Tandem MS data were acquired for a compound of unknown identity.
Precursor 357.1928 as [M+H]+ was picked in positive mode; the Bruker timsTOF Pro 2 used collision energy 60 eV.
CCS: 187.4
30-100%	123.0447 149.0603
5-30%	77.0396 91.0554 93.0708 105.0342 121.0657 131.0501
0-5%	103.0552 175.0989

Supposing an [M+H]+ ion, M works out to 357.1928 - 1.0073 = 356.1855 Da.
Got 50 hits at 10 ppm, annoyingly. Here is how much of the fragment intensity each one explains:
C12H24N10OS 0.0 ppm, 100%
C16H25FN4O4 -1.3 ppm, 100%
C19H24N4O3 +1.9 ppm, 100%
Candidate C19H24N4O3 preferred (+1.9 ppm, RDBE 10); candidates such as C12H24N10OS achieve the same coverage only with more heteroatom kinds.
Observed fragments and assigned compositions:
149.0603 C9H9O2+, loss of C10H16N4O
123.0447 C7H7O2+, loss of C12H18N4O
121.0657 C8H9O+, loss of C11H16N4O2
105.0342 C7H5O+, loss of C12H20N4O2
77.0396 C6H5+, loss of C13H20N4O3; phenyl
Putative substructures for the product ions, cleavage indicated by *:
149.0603 *Cc1ccc2c(c1)OCCO2
All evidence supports C19H24N4O3 with the connectivity COC1CC(c2nc(C3CC3)n[nH]2)N(Cc2ccc3c(c2)OCCO3)C1.
